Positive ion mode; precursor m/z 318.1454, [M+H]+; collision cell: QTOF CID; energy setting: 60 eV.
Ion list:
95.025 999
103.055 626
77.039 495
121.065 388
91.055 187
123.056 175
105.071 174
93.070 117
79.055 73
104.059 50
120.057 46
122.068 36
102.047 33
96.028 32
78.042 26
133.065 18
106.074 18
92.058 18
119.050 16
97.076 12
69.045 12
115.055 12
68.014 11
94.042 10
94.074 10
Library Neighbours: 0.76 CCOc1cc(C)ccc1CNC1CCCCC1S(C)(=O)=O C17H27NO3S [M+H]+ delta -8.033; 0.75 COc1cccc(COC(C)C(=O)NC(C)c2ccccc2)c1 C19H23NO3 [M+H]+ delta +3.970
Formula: C16H19N3O4
Fragments: 121.065 C8H9O+; 103.055 C8H7+; 95.025 C4H3N2O+; 91.055 C7H7+; 77.039 C6H5+
Smiles: CCn1cc(C(=O)NCCc2ccc(OCC(=O)O)cc2)cn1
Name: 2-(4-{2-[(1-ethyl-1H-pyrazol-4-yl)formamido]ethyl}phenoxy)acetic acid
